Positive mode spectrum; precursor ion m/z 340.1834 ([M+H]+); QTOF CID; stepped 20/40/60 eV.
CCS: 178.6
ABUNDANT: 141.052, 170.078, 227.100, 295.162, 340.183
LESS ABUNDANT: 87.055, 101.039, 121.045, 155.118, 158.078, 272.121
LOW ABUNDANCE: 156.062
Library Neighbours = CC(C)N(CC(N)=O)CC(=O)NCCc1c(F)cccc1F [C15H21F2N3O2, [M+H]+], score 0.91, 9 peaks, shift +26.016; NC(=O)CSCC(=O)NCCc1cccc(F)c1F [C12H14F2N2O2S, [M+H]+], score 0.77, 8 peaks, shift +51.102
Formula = C17H23F2N3O2
Fragments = 295.162 C16H21F2N2O+, 227.100 C11H13F2N2O+, 170.078 C9H10F2N+, 155.118 C8H15N2O+, 141.052 C8H7F2+
Smiles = NC(=O)CN(CC(=O)NCCc1c(F)cccc1F)C1CCCC1
